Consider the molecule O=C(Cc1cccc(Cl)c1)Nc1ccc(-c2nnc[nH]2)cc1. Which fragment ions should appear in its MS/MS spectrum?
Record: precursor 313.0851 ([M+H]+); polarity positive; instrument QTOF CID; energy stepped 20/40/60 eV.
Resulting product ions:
strong (>30%): 313.0859 [C16H14ClN4O+]
medium (5-30%): 92.0500 [C6H6N+] 119.0611 125.0162 [C7H6Cl+] 133.0640 134.0720 160.0750 161.0828 [C8H9N4+]
weak (<5%): 107.0611 118.0529 135.0562 187.0622 [C9H7N4O+]
CCS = 182.1
